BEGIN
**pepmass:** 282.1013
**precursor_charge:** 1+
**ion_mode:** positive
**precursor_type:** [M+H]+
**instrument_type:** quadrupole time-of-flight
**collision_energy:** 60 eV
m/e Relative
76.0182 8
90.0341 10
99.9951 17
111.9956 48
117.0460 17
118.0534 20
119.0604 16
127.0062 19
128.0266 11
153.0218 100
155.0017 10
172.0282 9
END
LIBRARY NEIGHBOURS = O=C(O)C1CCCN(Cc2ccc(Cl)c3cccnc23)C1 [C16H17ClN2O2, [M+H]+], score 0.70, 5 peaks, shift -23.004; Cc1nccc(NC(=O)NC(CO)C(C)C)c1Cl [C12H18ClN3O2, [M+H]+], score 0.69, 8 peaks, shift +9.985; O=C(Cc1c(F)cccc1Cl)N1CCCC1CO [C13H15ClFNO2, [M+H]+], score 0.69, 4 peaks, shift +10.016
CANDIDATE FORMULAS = C13H16ClN3O2 (+3.3 ppm), C8H17Cl2N7 (+6.3 ppm), C7H16F4N3O2P (+8.5 ppm), C16H12FN3O (-8.6 ppm); 25 CHNOPSFCl formulas within 10 ppm
FORMULA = C13H16ClN3O2
FRAGMENTS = 153.0218 C7H6ClN2+, 127.0062 C5H4ClN2+, 119.0604 C7H7N2+, 118.0534 C7H6N2+, 111.9956 C5H3ClN+
GROUPS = amide, pyridine, morpholine, aryl chloride
SMILES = NC(=O)c1cnc(N2CCOC3CCCC32)c(Cl)c1
